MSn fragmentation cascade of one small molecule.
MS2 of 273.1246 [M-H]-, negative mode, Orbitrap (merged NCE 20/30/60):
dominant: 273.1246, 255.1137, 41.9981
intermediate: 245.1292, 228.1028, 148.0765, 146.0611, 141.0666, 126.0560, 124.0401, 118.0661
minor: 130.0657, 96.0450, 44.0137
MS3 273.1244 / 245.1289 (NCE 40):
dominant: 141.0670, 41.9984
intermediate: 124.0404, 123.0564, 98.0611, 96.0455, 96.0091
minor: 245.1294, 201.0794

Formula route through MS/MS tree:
C15H17N2O3-, minus CO gives C14H17N2O2-
Formula: C15H18N2O3
Smiles: O=C1CC(C(=O)NC2c3ccccc3CC2O)CCN1
